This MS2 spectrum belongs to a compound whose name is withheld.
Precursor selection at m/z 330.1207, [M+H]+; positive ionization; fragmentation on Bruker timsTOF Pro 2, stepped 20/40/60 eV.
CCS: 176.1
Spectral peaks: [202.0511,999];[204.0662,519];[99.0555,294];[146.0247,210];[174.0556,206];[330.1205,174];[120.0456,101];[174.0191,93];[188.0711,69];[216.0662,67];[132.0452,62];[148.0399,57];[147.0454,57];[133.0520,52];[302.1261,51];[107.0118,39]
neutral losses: CO (carbon monoxide) to 302.1261
formula: C15H15N5O4
smiles: O=C1CN(C(=O)c2cn(-c3ccc4c(c3)OCCO4)nn2)CCN1
